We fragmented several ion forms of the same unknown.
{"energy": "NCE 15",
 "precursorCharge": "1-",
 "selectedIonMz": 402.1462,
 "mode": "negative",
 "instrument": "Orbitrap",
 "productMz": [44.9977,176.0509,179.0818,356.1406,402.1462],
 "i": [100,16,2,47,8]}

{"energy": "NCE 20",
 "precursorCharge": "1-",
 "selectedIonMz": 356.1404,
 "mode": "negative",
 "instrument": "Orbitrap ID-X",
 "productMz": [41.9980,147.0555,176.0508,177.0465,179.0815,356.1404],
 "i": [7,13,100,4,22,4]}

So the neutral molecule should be 357.1480 from 402.1462 as [M+HCOO]-; 357.1477 from 356.1404 as [M-H]-.
formula: C19H20FN3O3
fragments: from the [M+HCOO]- precursor, 356.1406 C19H19FN3O3-
smiles: COc1ccccc1CNC(=O)NC1CC(=O)N(c2cccc(F)c2)C1
